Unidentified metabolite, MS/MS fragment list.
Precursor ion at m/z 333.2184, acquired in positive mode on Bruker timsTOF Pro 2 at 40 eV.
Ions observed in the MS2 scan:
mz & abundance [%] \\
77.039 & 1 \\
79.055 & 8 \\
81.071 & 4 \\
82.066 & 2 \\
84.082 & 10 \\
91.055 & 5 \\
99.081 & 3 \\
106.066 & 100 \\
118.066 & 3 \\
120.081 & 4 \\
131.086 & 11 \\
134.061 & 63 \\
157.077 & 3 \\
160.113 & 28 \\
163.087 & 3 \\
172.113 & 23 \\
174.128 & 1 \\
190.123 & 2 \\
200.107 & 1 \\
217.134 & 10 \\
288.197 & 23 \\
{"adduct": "[M+H]+", "formula": "C19H28N2O3", "groups": "amide; tertiary amine; benzene ring; piperidine", "smiles": "NC(=O)C(c1ccccc1)N1CCC(OCC2CCCCO2)CC1"}
